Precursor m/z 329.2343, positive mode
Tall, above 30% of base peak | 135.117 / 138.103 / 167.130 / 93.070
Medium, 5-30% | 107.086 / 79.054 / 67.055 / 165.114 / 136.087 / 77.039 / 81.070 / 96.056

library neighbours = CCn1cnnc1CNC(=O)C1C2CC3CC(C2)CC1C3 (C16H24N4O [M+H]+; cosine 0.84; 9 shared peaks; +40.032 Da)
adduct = [M+H]+
formula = C19H28N4O
groups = amide, piperidine
smiles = Cc1nc(C2CCCN(C(=O)C3C4CC5CC(C4)CC3C5)C2)n[nH]1
instrument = Bruker timsTOF Pro 2
collision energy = 60 eV
ccs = 182.0
